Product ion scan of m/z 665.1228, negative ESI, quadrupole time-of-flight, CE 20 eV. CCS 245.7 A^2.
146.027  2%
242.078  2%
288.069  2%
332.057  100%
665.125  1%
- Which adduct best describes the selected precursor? [2M-H]-
- What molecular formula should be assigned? C14H14F3NO3S
